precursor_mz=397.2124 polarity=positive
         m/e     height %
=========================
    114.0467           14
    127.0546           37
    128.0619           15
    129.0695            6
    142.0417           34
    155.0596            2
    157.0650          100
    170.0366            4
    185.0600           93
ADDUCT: [M+H]+
NEUTRAL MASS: 396.2049
CANDIDATE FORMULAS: C23H28N2O4 (+0.5 ppm), C18H31F3N2O2S (-1.8 ppm), C26H27F3 (-3.4 ppm), C16H33FN4O2S2 (+5.6 ppm), C12H29F4N6O2P (+6.4 ppm); 78 CHNOPSFCl formulas within 10 ppm
FORMULA: C23H28N2O4
SMILES: COc1ccc(C(=O)N2CCCC(C(=O)N3CCOC(C)C3)C2)c2ccccc12
INSTRUMENT: Bruker timsTOF Pro 2
COLLISION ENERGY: 60 eV
CCS: 198.9
